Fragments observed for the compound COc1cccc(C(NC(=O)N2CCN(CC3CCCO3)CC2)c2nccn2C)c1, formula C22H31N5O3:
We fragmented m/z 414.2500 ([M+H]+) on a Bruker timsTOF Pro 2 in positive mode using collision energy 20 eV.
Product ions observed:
- Major [> 30 %]: 244.109 [C13H14N3O2+],171.150 [C9H19N2O+]
- Moderate [5–30 %]: 414.250 [C22H32N5O3+],201.103 [C12H13N2O+]
